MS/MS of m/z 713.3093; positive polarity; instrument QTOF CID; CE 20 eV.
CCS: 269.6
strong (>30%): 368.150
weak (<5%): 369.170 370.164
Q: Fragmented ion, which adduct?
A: [2M+Na]+
Q: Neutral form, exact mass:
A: 345.1601
Q: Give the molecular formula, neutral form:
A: C17H20FN5O2
